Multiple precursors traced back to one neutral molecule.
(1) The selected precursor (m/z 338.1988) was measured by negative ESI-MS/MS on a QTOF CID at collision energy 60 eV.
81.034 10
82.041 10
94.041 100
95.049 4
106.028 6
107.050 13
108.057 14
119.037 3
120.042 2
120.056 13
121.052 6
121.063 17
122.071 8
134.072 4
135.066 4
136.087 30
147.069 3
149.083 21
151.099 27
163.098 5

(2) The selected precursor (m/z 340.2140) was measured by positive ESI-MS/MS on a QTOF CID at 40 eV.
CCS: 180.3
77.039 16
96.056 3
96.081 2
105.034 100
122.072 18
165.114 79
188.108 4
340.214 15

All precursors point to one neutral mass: 339.2061 from 338.1988 as [M-H]-; 339.2067 from 340.2140 as [M+H]+.
formula: C19H25N5O
fragments: from the [M+H]+ precursor, 188.108 C12H14NO+, 165.114 C8H13N4+, 122.072 C6H8N3+, 105.034 C7H5O+, 77.039 C6H5+
smiles: C(C1CCN(C(=O)c2ccccc2)C1)N1CCCC(c2nnc[nH]2)C1
